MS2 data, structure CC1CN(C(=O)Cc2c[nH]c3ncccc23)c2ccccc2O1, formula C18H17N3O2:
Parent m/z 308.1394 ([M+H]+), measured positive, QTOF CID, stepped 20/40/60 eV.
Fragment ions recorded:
m/z, intensidad, asignación
131.0610, 100.0, C8H7N2+
308.1408, 88.7, C18H18N3O2+
159.0556, 8.7, C9H7N2O+
104.0499, 6.2, C7H6N+
Ion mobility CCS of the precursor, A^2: 176.2
